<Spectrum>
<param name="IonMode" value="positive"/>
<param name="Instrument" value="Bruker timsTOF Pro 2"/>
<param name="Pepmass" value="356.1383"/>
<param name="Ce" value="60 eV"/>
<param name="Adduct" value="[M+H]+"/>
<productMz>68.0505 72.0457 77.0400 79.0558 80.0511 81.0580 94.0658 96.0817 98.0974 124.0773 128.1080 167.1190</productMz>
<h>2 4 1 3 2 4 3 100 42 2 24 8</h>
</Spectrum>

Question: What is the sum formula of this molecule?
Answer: C16H22ClN3O4
Question: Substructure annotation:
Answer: amide; lactam; methoxy; pyridine; aryl chloride
Question: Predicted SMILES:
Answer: COC1CCCCN(CC(=O)NCCOc2ncccc2Cl)C1=O
Question: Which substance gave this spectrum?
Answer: N-{2-[(3-chloropyridin-2-yl)oxy]ethyl}-2-(3-methoxy-2-oxoazepan-1-yl)acetamide
